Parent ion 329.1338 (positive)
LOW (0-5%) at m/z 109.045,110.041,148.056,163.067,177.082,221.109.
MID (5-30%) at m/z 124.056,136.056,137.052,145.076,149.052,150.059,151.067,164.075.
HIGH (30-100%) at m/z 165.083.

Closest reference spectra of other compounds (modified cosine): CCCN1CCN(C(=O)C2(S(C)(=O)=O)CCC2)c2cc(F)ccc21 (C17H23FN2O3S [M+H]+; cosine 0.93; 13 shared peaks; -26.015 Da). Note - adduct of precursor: [M+H]+. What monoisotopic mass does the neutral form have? 328.1257. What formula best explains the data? C15H21FN2O3S. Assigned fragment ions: 165.083 C9H10FN2+, 151.067 C8H8FN2+, 150.059 C5H12NO2S+. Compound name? 1-(7-fluoro-4-propyl-1,2,3,4-tetrahydroquinoxalin-1-yl)-2-methanesulfonylpropan-1-one. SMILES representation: CCCN1CCN(C(=O)C(C)S(C)(=O)=O)c2cc(F)ccc21. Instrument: Bruker timsTOF Pro 2. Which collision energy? 60 eV. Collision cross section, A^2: 169.0.
